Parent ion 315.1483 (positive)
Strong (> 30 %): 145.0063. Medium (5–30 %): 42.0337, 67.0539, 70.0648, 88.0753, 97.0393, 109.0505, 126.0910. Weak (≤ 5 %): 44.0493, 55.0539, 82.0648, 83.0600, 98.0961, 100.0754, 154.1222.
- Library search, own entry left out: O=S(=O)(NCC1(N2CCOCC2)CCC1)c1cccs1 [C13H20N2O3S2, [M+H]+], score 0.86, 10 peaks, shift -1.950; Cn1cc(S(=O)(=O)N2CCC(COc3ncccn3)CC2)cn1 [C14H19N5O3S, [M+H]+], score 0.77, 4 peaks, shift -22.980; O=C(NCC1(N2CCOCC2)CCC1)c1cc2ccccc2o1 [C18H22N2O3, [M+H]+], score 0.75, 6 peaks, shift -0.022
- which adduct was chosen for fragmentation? [M+H]+
- Assigned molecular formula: C13H22N4O3S
- What's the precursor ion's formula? C13H23N4O3S+
- Give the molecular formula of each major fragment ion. 145.0063 C4H5N2O2S+, 126.0910 C7H12NO+, 88.0753 C4H10NO+, 83.0600 C4H7N2+, 82.0648 C5H8N+, 70.0648 C4H8N+, 67.0539 C5H7+, 42.0337 C2H4N+
- Are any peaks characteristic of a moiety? 100.0754 = methylene-morpholinium
- Elucidated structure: Cn1cc(S(=O)(=O)NCC2(N3CCOCC3)CCC2)cn1
- MS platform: Orbitrap ID-X
- Which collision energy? NCE 60
